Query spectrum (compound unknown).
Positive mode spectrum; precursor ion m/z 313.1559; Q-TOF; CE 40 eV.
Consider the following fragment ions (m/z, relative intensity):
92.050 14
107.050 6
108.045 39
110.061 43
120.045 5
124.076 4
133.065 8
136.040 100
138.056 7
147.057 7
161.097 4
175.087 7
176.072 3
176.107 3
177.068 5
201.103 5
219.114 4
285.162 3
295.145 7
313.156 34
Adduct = [M+H]+
Formula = C18H20N2O3
Smiles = Cc1cc(C(=O)N2CCC(c3ccc(O)cc3)CC2)cc(O)n1
